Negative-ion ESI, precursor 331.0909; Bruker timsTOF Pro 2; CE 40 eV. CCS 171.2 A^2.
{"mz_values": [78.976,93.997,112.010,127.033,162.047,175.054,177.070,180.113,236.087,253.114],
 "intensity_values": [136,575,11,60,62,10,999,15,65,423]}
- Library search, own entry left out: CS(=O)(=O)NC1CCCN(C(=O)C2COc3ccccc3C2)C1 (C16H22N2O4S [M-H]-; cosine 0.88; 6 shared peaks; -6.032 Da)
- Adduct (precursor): [M-H]-
- Neutral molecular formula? C12H20N4O3S2
- What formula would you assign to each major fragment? 253.114 C11H17N4OS-; 177.070 C6H13N2O2S-; 93.997 CH4NO2S-
- What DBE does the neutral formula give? 5
- Structure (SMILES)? CNc1snc(C)c1C(=O)N1CCCC(NS(C)(=O)=O)C1
- Library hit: N-{1-[3-methyl-5-(methylamino)-1,2-thiazole-4-carbonyl]piperidin-3-yl}methanesulfonamide
